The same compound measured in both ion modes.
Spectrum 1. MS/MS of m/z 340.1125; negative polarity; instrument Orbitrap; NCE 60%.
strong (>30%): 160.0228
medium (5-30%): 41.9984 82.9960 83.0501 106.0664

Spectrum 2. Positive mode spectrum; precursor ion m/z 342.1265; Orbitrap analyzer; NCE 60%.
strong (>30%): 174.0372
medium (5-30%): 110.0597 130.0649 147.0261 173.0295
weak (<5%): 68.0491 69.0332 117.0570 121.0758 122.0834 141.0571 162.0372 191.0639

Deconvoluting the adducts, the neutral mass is 341.1198 from 340.1125 as [M-H]-, 341.1192 from 342.1265 as [M+H]+.
Formula: C18H19N3O2S
Fragments: from the [M+H]+ precursor, 174.0372 C10H8NS+, 173.0295 C10H7NS+, 162.0372 C9H8NS+, 121.0758 C7H9N2+, 110.0597 C6H8NO+
Smiles: Cc1noc(C)c1CCC(=O)NCc1cccnc1-c1cccs1
